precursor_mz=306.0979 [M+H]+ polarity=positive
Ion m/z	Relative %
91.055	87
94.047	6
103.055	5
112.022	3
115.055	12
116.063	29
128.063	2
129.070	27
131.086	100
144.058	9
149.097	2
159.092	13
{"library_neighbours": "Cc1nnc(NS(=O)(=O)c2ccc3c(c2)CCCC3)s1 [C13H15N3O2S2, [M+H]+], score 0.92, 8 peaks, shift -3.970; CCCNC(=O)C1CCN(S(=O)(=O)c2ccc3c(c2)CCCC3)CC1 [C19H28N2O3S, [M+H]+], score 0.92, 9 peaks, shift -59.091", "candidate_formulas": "C13H15ClF3N3 (-0.1 ppm), C8H21ClN3O5P (-0.4 ppm), C8H21ClFN5S2 (-1.5 ppm), C13H17F2NO3S (+3.0 ppm); 44 CHNOPSFCl formulas within 10 ppm", "formula": "C13H17F2NO3S", "smiles": "O=S(=O)(NCC(F)(F)CO)c1ccc2c(c1)CCCC2", "instrument": "Bruker timsTOF Pro 2", "collision_energy": "40 eV", "ccs": "167.6"}
